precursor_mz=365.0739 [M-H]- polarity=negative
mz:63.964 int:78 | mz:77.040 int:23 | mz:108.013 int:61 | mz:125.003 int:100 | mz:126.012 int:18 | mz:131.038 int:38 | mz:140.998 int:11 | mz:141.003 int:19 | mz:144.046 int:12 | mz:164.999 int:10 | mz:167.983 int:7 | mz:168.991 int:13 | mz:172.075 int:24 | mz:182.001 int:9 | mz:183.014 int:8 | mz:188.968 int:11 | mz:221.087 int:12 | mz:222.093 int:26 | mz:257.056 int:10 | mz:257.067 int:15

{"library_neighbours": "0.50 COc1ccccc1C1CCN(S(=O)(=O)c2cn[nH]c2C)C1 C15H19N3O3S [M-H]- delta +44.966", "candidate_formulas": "C17H19ClN2O3S (+1.9 ppm), C8H15F4N6O4P (-4.6 ppm), C12H19ClF4N2O2S (+5.4 ppm); 156 CHNOPSFCl formulas within 10 ppm", "formula": "C17H19ClN2O3S", "precursor_ion": "C17H18ClN2O3S-", "fragments": "222.093 C15H12NO-; 164.999 C8H4ClNO-; 144.046 C9H6NO-; 141.003 C6H5O2S-; 126.012 C6H5ClN-; 108.013 C2H6NO2S-; 77.040 C6H5-; 63.964 O2S-", "smiles": "CN(C)S(=O)(=O)c1cc(NC(=O)CCc2ccccc2)ccc1Cl", "instrument": "Bruker timsTOF Pro 2", "collision_energy": "60 eV", "ccs": "187.2"}
